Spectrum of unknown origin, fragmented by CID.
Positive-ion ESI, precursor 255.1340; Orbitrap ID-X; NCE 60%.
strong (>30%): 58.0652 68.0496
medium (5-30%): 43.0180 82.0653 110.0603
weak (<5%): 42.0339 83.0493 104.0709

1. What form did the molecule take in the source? [M+H]+
2. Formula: C12H18N2O4
3. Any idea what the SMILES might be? Cc1noc(C)c1CCC(=O)N(C)C(C)C(=O)O
